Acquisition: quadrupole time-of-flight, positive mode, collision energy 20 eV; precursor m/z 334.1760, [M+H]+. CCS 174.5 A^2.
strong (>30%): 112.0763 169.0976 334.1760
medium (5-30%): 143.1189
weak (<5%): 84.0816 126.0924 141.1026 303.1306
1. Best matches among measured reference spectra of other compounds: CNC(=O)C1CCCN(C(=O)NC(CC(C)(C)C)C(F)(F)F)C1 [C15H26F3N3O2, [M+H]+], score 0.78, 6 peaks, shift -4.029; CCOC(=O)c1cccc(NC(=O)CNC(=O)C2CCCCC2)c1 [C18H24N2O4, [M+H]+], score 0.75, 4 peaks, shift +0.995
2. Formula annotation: C17H23N3O4
3. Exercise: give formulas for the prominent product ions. 169.0976 C8H13N2O2+, 143.1189 C7H15N2O+, 112.0763 C6H10NO+, 84.0816 C5H10N+
4. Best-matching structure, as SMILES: CNC(=O)C1CCN(C(=O)NCC2COc3ccccc3O2)CC1
